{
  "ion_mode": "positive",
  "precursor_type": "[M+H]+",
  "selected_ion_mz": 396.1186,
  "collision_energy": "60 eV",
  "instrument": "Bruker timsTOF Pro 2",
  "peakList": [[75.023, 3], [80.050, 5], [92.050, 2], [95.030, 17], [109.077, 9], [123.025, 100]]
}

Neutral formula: C21H18FN3O2S. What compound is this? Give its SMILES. O=C(Nc1sc2c(c1C(=O)NCc1cccnc1)CCC2)c1ccccc1F.
